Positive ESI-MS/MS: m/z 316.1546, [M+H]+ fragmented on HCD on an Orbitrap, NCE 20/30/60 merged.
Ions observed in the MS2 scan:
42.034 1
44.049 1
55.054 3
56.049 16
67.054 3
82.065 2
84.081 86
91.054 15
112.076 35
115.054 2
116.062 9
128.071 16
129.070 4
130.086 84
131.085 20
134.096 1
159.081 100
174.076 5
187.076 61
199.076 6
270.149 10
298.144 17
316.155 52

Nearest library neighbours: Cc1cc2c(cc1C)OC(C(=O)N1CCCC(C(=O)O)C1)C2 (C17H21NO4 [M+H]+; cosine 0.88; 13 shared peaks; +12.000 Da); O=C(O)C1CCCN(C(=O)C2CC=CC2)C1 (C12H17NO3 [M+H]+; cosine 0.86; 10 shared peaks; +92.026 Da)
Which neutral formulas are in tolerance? C10H23ClFN5O3 (-0.1 ppm), C18H21NO4 (+0.8 ppm), C16H23F2NOS (+1.5 ppm), C8H19F2N7O4 (+2.1 ppm), C13H22ClN5O2 (+3.6 ppm); 17 CHNOPSFCl formulas within 5 ppm
Formula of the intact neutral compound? C18H21NO4
Interpreted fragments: 159.081 C11H11O+; 130.086 C6H12NO2+; 84.081 C5H10N+
Structurally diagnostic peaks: 84.081 = tetrahydropyridinium (piperidine type)
Propose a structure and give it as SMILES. Cc1ccc2c(CC(=O)N3CCCC(C(=O)O)C3)coc2c1C
